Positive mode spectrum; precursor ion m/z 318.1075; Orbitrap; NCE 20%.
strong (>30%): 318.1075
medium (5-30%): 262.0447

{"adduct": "[M+H]+", "candidate_formulas": "C10H16ClN7O3 (-0.3 ppm), C16H16FN3OS (+1.3 ppm), C13H17F2N3O2S (-2.3 ppm); 22 CHNOPSFCl formulas within 5 ppm", "formula": "C16H16FN3OS", "fragments": "262.0447 C12H9FN3OS+", "neutral_losses": "C4H8 (butene) to 262.0447", "groups": "amide, benzene ring, imidazole, thiazole, aryl fluoride", "smiles": "CC(C)(C)NC(=O)c1csc2nc(-c3ccc(F)cc3)cn12"}
